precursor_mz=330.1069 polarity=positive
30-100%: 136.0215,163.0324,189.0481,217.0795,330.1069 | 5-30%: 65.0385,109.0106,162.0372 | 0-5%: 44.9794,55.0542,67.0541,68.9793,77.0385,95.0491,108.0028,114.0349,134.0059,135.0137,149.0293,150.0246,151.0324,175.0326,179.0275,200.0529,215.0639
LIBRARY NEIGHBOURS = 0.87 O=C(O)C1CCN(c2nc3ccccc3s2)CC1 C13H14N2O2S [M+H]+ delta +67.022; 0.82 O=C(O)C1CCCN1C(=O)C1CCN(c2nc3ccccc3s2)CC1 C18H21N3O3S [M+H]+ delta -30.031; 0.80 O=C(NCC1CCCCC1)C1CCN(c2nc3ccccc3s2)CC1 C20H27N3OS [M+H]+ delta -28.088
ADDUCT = [M+H]+
FORMULA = C17H16FN3OS
GROUPS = benzene ring, pyridine, pyrrolidine, thiazole, aryl fluoride
SMILES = Fc1ccc(OCC2CCN(c3nc4ccccc4s3)C2)nc1
NAME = 2-(3-{[(5-fluoropyridin-2-yl)oxy]methyl}pyrrolidin-1-yl)-1,3-benzothiazole
INSTRUMENT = Orbitrap ID-X, MSn scans merged into one pseudo-MS2
COLLISION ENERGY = NCE 20/40/45/60 merged
